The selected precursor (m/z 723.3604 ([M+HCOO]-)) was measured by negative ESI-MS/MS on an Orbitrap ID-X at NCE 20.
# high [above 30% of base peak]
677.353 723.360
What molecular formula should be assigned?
C36H54O12
Class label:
Steroids and steroid derivatives / Steroidal glycosides
Identity:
arvenin III
Structure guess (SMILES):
CC(C)(O)C=CC(=O)C(C)(O)C1C(O)CC2(C)C3CC=C4C(CC(OC5OC(CO)C(O)C(O)C5O)C(=O)C4(C)C)C3(C)C(=O)CC12C
Organism(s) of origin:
Picrorhiza kurrooa, Bryonia cretica
